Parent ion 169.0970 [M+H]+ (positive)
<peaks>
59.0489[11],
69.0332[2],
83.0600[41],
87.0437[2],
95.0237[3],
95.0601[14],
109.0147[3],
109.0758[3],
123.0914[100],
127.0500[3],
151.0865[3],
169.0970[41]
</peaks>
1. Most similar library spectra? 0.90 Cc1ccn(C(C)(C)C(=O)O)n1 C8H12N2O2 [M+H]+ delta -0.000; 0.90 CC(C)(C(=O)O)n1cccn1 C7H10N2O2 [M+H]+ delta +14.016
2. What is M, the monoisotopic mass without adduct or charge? 168.0899
3. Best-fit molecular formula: C8H12N2O2
4. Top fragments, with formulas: 123.0914 C7H11N2+, 95.0601 C5H7N2+, 83.0600 C4H7N2+, 59.0489 C3H7O+
5. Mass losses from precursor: CH2O2 (formic acid (or H2O + CO)) to 123.0914
6. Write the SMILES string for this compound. C(C)(C)(C(=O)O)c1cnn(C)c1
7. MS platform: Orbitrap ID-X
8. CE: NCE 30
